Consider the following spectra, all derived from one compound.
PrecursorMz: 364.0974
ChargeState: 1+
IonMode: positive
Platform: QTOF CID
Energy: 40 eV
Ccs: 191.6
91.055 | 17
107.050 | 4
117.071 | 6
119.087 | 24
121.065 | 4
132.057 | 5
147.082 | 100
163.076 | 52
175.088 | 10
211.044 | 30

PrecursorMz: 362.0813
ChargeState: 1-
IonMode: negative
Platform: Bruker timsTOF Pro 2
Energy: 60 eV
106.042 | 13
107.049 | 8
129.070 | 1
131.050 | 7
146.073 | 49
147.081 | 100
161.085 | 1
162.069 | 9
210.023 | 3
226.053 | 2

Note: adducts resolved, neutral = 363.0901 from 364.0974 as [M+H]+, 363.0886 from 362.0813 as [M-H]-.
Formula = C16H17N3O5S
Fragments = from the [M+H]+ precursor, 211.044 C10H11O3S+; 147.082 C10H11O+; 119.087 C9H11+; 117.071 C9H9+; 91.055 C7H7+
Smiles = CC1(C)Cc2cc(S(=O)(=O)NCc3ncc(C(=O)O)cn3)ccc2O1
